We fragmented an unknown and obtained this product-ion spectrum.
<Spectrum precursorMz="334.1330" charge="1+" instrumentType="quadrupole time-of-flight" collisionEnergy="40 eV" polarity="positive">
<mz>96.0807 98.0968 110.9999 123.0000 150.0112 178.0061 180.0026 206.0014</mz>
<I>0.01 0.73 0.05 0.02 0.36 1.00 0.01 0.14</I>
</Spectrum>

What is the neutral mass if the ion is [M+H]+? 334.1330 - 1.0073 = 333.1257 Da.
Mass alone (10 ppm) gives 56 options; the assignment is C17H20ClN3O2, error +4.0 ppm, RDBE 9.
Observed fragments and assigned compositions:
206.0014 C10H5ClNO2+, loss of C7H16N2
178.0061 C9H5ClNO+, loss of C8H16N2O
150.0112 C8H5ClN+, loss of C9H16N2O2
110.9999 C6H4Cl+, loss of C11H17N3O2
98.0968 C6H12N+, loss of C11H9ClN2O2
Which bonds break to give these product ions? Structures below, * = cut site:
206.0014 *C(=O)c1conc1-c1ccc(Cl)cc1
178.0061 *c1conc1-c1ccc(Cl)cc1
110.9999 *c1ccc(Cl)cc1
Matched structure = ({1-[3-(4-chlorophenyl)-1,2-oxazole-4-carbonyl]piperidin-4-yl}methyl)(methyl)amine, C17H20ClN3O2, CNCC1CCN(C(=O)c2conc2-c2ccc(Cl)cc2)CC1
